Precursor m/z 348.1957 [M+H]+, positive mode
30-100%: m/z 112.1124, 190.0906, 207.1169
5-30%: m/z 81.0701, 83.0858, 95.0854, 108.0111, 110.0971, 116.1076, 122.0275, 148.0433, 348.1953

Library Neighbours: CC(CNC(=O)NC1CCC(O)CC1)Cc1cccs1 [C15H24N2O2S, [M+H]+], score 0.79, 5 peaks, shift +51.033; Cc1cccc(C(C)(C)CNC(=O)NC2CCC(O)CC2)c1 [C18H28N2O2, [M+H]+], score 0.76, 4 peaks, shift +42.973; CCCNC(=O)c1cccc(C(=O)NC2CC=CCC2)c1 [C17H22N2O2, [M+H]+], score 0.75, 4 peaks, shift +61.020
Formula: C15H29N3O4S
Groups: alcohol; sulfonamide; urea; piperidine
Smiles: CCC1CN(S(C)(=O)=O)CCC1NC(=O)NC1CCC(O)CC1
Instrument: Bruker timsTOF Pro 2
Collision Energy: stepped 20/40/60 eV
Ccs: 181.1
